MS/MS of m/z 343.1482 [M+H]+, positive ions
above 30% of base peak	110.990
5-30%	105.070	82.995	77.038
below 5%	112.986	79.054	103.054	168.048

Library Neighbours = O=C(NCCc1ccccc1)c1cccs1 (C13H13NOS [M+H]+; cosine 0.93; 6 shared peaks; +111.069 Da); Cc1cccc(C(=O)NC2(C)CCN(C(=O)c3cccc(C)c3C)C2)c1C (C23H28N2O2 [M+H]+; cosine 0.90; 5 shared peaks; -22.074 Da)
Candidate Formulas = C19H22N2O2S (+2.1 ppm), C11H18F4N6O2 (-5.3 ppm), C14H28FO4PS (-6.1 ppm), C16H23F5S (-9.2 ppm), C15H26Cl2F2N2 (-9.3 ppm); 66 CHNOPSFCl formulas within 10 ppm
Formula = C19H22N2O2S
Rdbe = 10
Name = 2-(3-methylphenyl)-1-[4-(thiophene-3-carbonyl)-1,4-diazepan-1-yl]ethan-1-one
Smiles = c1cscc1C(=O)N1CCCN(C(=O)Cc2cccc(C)c2)CC1
Instrument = Bruker timsTOF Pro 2
Collision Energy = 60 eV
Ccs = 177.7
